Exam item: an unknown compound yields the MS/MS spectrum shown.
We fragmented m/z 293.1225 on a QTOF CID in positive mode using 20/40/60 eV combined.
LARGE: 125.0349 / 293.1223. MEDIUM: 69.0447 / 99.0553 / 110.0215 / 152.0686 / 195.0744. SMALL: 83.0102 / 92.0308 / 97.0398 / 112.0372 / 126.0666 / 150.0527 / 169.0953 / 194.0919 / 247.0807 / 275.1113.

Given [M+H]+, one obtains M = 293.1225 - 1.0073 = 292.1152 Da.
Candidates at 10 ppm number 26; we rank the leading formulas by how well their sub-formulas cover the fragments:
C11H15F3N4O2 +1.8 ppm, 100%
C9H12N10O2 +2.6 ppm, 99%
C13H16N4O4 -6.6 ppm, 99%
Under C11H15F3N4O2, m/z 92.0308 reads as C3H4F2N+; under C9H12N10O2 it has no valid formula.
C11H15F3N4O2 was retained as the molecular formula: +1.8 ppm, RDBE 5, best fragment agreement.
Main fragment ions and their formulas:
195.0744 C7H10F3N2O+, loss of C4H6N2O
194.0919 C9H12N3O2+, loss of C2H4F3N
169.0953 C6H12F3N2+, loss of C5H4N2O2
152.0686 C6H9F3N+, loss of C5H7N3O2
125.0349 C5H5N2O2+, loss of C6H11F3N2
110.0215 C3H3F3N+, loss of C8H13N3O2
99.0553 C4H7N2O+, loss of C7H9F3N2O
97.0398 C4H5N2O+, loss of C7H11F3N2O
69.0447 C3H5N2+, loss of C8H11F3N2O2
Substructure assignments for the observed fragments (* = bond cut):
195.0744 *C(=O)NC1CCN(CC(F)(F)F)C1
194.0919 *CCC(C*)NC(=O)c1cn(C)c(=O)[nH]1
169.0953 *NC1CCN(CC(F)(F)F)C1
152.0686 *C1CCN(CC(F)(F)F)C1
Best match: 1-methyl-2-oxo-N-[1-(2,2,2-trifluoroethyl)pyrrolidin-3-yl]-2,3-dihydro-1H-imidazole-4-carboxamide (C11H15F3N4O2), SMILES Cn1cc(C(=O)NC2CCN(CC(F)(F)F)C2)[nH]c1=O
